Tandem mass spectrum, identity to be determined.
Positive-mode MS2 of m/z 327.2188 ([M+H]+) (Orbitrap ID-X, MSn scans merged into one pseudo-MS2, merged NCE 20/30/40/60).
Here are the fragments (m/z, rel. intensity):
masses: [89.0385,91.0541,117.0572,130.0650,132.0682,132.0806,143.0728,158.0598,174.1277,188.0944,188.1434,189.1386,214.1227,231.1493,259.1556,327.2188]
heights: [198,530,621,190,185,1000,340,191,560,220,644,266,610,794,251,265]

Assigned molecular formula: C19H26N4O. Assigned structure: CCCCc1ccc(-n2nnc(C(=O)NC3CCCC3)c2C)cc1.
